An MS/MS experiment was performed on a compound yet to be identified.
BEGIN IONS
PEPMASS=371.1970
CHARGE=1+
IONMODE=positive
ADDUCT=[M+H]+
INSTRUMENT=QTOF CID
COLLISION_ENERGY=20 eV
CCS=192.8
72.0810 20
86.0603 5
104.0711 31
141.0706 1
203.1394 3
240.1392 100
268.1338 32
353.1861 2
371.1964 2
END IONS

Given [M+H]+, one obtains M = 371.1970 - 1.0073 = 370.1897 Da.
My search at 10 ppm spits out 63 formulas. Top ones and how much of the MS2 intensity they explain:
C14H26N8O2S -0.6 ppm, 100%
C21H26N2O4 +1.3 ppm, 100%
C15H27N6O3P +4.0 ppm, 100%
Candidate C21H26N2O4 preferred (+1.3 ppm, RDBE 10); candidates such as C14H26N8O2S achieve the same coverage only with more heteroatom kinds.
Given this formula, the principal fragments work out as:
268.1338 C17H18NO2+, loss of C4H9NO2
240.1392 C16H18NO+, loss of C5H9NO3
203.1394 C9H19N2O3+, loss of C12H8O
104.0711 C4H10NO2+, loss of C17H17NO2
86.0603 C4H8NO+, loss of C17H19NO3
72.0810 C4H10N+, loss of C17H17NO4; valine immonium
Substructures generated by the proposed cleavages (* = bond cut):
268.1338 *C(=O)C(NC(=O)Cc1ccc2ccccc2c1)C(C)C
240.1392 *C(NC(=O)Cc1ccc2ccccc2c1)C(C)C
203.1394 *NC(C(=O)NCC(C)C(=O)O)C(C)C
104.0711 *NCC(C)C(=O)O
Match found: C21H26N2O4 / CC(CNC(=O)C(NC(=O)Cc1ccc2ccccc2c1)C(C)C)C(=O)O
